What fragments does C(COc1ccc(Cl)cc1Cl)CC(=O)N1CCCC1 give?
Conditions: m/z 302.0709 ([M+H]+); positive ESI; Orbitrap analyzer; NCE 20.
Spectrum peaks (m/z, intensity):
mass=72.081;height=8(C4H10N+) mass=98.060;height=4(C5H8NO+) mass=140.107;height=100(C8H14NO+) mass=155.027;height=2 mass=179.954;height=4 mass=223.944;height=21 mass=241.954;height=3 mass=302.071;height=30(C14H18Cl2NO2+)
